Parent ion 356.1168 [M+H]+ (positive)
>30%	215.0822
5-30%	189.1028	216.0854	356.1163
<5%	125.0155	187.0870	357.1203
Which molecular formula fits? C19H18ClN3O2
Proposed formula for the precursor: C19H19ClN3O2+
Give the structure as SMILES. COc1ccccc1-c1nn(C)cc1C(=O)NCc1ccc(Cl)cc1
Instrument: Bruker timsTOF Pro 2
Which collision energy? 20 eV
Collision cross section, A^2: 189.6
